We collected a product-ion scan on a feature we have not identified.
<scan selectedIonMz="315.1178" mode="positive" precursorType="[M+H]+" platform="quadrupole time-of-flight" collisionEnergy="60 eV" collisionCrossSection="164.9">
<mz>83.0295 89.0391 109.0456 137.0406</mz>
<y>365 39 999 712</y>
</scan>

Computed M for [M+H]+: 315.1178 - 1.0073 = 314.1105
Mass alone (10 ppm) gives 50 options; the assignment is C14H19FN2O3S, error +1.5 ppm, RDBE 6.
Given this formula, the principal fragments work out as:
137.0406 C8H6FO+, loss of C6H14N2O2S
109.0456 C7H6F+, loss of C7H14N2O3S; fluorobenzyl
89.0391 C7H5+, loss of C7H15FN2O3S
Taken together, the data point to Cc1ccc(C(=O)N2CCN(S(C)(=O)=O)C(C)C2)c(F)c1 (C14H19FN2O3S).
